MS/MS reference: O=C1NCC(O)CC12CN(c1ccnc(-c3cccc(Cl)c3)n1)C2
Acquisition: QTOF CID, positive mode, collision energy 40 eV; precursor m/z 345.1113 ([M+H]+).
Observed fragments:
- W [≤ 5 %]: 304.0854 [C15H15ClN3O2+] / 220.0637 [C11H11ClN3+]
- M [5–30 %]: 345.1116 [C17H18ClN4O2+] / 206.0488 [C10H9ClN3+] / 189.0223 [C10H6ClN2+]
- S [> 30 %]: 218.0485 [C11H9ClN3+]
CCS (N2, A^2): 184.8
